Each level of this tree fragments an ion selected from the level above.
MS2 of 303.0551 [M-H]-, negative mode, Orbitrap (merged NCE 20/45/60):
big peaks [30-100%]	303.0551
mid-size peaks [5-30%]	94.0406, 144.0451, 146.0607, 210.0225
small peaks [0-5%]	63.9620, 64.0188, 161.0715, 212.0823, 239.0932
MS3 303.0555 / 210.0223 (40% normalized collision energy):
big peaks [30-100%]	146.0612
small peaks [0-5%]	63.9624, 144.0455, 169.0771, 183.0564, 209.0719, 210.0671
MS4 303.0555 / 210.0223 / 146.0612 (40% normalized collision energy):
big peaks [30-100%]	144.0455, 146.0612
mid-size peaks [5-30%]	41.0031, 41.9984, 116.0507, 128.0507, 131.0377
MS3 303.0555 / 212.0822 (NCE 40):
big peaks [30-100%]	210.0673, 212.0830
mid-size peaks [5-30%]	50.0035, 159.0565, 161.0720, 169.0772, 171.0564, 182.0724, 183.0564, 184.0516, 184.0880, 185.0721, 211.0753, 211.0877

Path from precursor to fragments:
C13H11N4O3S-, minus C4H3N3 gives C9H8NO3S-, minus O2S gives C9H8NO-
{"formula": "C13H12N4O3S", "smiles": "O=C1CCc2cc(S(=O)(=O)Nc3cccnn3)ccc2N1"}
